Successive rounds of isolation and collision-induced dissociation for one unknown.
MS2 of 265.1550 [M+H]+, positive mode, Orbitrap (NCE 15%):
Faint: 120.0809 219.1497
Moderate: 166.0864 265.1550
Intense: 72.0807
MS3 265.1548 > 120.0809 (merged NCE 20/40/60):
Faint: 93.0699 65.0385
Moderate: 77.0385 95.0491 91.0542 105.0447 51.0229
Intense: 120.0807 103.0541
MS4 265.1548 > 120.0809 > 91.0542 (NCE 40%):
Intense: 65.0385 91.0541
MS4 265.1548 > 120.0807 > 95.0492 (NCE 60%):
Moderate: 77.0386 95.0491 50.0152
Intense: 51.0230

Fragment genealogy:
C14H21N2O3+ -(C6H11NO3)-> C8H10N+ -(CH3N)-> C7H7+
Neutral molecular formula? C14H20N2O3. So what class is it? Amino acids, peptides, and analogues. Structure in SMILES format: CC(C)C(N)C(=O)NC(Cc1ccccc1)C(=O)O. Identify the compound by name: H-val-phe-oh.
